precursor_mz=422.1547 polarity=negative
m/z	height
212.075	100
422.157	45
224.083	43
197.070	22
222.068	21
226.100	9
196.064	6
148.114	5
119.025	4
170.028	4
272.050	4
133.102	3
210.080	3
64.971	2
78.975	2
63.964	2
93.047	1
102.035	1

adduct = [M-H]-
formula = C23H25N3O3S
smiles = Cc1cc(C)c(C)c(S(=O)(=O)NCc2ccc(C(=O)Nc3cccnc3)cc2)c1C
instrument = Bruker timsTOF Pro 2
collision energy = 40 eV
ccs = 195.9
